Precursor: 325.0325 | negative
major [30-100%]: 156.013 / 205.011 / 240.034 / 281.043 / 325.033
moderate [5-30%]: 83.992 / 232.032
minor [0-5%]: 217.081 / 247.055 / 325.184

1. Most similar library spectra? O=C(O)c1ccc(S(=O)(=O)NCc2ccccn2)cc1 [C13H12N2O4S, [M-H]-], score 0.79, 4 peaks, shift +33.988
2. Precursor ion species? [M-H]-
3. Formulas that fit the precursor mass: C13H14N2O4S2 (+0.9 ppm), C8H17F2O7PS (-0.9 ppm), C16H11ClN4S (+1.5 ppm), C11H16FO6PS (+2.6 ppm), C16H10F4OS (+2.8 ppm); 53 CHNOPSFCl formulas within 5 ppm
4. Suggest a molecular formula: C13H14N2O4S2
5. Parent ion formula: C13H13N2O4S2-
6. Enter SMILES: CC(C)(NS(=O)(=O)c1cccc(C(=O)O)c1)c1nccs1
7. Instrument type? Orbitrap ID-X
8. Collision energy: 20% (normalized)
